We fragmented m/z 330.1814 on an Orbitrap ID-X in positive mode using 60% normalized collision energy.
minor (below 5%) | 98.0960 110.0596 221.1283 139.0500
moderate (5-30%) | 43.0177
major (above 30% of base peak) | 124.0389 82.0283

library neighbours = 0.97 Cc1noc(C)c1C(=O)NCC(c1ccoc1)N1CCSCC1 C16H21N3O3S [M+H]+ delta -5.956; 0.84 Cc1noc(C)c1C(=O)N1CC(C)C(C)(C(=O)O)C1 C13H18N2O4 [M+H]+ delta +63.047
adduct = [M+H]+
candidate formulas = C18H23N3O3 (+0.6 ppm), C16H25F2N3S (+1.2 ppm), C14H27F3NO2P (+3.0 ppm); 17 CHNOPSFCl formulas within 5 ppm
formula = C18H23N3O3
smiles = Cc1cc(OCC2CCCN(C(=O)c3c(C)noc3C)C2)ccn1
